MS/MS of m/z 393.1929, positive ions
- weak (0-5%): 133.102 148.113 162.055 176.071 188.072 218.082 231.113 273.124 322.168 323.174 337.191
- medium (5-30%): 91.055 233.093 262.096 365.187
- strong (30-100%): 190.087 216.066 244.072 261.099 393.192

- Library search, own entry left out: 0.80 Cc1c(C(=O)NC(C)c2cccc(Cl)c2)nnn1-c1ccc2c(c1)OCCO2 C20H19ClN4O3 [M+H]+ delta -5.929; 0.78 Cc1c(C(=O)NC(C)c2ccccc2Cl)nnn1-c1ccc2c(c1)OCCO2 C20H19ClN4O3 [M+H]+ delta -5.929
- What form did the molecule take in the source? [M+H]+
- Suggest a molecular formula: C22H24N4O3
- Determine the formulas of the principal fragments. 261.099 C12H13N4O3+; 244.072 C12H10N3O3+; 133.102 C10H13+; 91.055 C7H7+
- List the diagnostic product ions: 91.055 = benzyl/tropylium
- Please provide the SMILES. CCC(Cc1ccccc1)NC(=O)c1nnn(-c2ccc3c(c2)OCCO3)c1C
- MS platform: Bruker timsTOF Pro 2
- Energy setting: 20 eV
- CCS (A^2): 199.1
